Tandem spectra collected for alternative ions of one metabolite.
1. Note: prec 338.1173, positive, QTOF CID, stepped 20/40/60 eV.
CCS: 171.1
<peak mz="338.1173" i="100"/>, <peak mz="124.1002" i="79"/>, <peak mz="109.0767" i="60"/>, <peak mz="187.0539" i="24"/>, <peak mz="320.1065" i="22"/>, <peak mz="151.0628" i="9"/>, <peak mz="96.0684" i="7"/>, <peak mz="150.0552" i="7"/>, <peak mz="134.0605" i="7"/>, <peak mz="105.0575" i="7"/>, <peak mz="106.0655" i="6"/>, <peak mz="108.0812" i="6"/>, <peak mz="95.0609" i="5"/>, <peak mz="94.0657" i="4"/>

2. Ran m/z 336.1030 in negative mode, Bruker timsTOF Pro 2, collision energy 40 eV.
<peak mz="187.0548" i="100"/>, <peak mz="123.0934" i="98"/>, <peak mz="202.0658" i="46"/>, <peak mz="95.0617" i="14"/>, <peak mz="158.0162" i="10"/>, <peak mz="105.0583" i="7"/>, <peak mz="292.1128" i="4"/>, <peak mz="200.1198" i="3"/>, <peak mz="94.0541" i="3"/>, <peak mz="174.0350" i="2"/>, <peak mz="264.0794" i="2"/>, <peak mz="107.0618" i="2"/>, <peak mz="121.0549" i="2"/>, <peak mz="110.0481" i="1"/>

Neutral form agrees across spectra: 337.1100 from 338.1173 as [M+H]+; 337.1103 from 336.1030 as [M-H]-.
{"formula": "C15H19N3O4S", "fragments": "from the [M-H]- precursor, 202.0658 C7H12N3O2S-, 187.0548 C7H11N2O2S-, 123.0934 C7H11N2-, 105.0583 C7H7N-, 95.0617 C5H7N2-", "smiles": "CCn1nc(C)c(S(=O)(=O)Nc2cccc(C(=O)O)c2C)c1C", "name": "3-(1-ethyl-3,5-dimethyl-1H-pyrazole-4-sulfonamido)-2-methylbenzoic acid"}
